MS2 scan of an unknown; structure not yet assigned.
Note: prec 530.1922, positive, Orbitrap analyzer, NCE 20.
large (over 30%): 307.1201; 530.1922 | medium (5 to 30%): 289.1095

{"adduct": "[M+H]+", "formula": "C28H22F3N7O", "groups": "amide; aniline nitrogen; benzene ring; pyridine; imidazole; pyrimidine; trifluoromethyl", "smiles": "Cc1cn(-c2cc(NC(=O)c3ccc(C)c(Nc4nccc(-c5cccnc5)n4)c3)cc(C(F)(F)F)c2)cn1", "name": "Nilotinib"}
